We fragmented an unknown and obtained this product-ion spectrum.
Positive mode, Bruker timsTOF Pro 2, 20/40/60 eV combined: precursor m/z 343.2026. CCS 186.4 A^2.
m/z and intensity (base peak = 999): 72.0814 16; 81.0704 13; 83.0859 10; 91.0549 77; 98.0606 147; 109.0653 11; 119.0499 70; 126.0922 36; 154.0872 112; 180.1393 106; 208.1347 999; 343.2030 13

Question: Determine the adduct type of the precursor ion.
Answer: [M+H]+
Question: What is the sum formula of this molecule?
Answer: C20H26N2O3
Question: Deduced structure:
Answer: O=C(NC1COc2ccccc21)C1CCCCC1C(=O)N1CCCC1
Question: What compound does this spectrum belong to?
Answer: N-(2,3-dihydro-1-benzofuran-3-yl)-2-(pyrrolidine-1-carbonyl)cyclohexane-1-carboxamide
